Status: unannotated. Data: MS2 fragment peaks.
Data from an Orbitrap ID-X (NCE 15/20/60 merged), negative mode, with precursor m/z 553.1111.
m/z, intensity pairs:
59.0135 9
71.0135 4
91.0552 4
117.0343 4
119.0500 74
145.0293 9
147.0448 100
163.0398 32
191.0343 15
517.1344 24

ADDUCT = [M+Cl]-
NEUTRAL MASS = 518.1424
PRECURSOR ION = C25H26ClO12-
FRAGMENTS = 517.1344 C25H25O12-; 191.0343 C10H7O4-; 163.0398 C9H7O3-; 147.0448 C9H7O2-; 145.0293 C9H5O2-; 119.0500 C8H7O-; 71.0135 C3H3O2-; 59.0135 C2H3O2-
NEUTRAL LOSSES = ClH (hydrogen chloride) to 517.1344
DIAGNOSTIC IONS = 163.0398 = coumarate; 59.0135 = acetate or sugar cross-ring ion
FORMULA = C25H26O12
RDBE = 13
CLASS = Phenylpropanoids and polyketides / Cinnamic acids and derivatives
NP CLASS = Terpenoids / Monoterpenoids
GROUPS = ester, lactone, phenol, alcohol, glycoside, benzene ring
NAME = 10-O-Coumaroyl-10-O-deacetylasperuloside
SMILES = O=C(C=Cc1ccc(O)cc1)OCC1=CC2OC(=O)C3=COC(OC4OC(CO)C(O)C(O)C4O)C1C32
